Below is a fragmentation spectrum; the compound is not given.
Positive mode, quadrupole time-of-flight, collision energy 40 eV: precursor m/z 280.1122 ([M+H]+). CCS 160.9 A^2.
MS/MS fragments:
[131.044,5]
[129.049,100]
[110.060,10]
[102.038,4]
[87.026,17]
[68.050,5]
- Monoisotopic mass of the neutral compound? 279.1041
- PRECURSOR_FORMULA: C13H18N3O2S+
- Identify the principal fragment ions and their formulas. 129.049 C5H9N2S+; 110.060 C6H8NO+; 68.050 C4H6N+
- What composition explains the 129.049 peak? C5H9N2S+
- Seeing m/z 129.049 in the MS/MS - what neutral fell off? C8H9NO2
- Anyone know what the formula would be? C13H17N3O2S
- Double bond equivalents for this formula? 7
- Substructure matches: amide, thiazole
- Elucidated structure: Cc1nc(NC(=O)CCc2c(C)noc2C)sc1C
